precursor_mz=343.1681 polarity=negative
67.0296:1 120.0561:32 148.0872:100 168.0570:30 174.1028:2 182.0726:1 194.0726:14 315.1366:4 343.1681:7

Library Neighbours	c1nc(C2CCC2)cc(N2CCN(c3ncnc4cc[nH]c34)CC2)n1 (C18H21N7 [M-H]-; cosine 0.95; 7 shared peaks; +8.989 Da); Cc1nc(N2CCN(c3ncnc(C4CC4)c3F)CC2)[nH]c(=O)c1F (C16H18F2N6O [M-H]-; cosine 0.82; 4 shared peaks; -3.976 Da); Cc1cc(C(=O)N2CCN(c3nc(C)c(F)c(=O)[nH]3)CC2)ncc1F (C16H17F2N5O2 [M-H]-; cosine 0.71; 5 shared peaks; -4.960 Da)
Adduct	[M-H]-
Formula	C17H21FN6O
Precursor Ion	C17H20FN6O-
Smiles	Cc1nc(N2CCN(c3cc(C4CCC4)ncn3)CC2)[nH]c(=O)c1F
Instrument	Orbitrap ID-X
Collision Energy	45% (normalized)
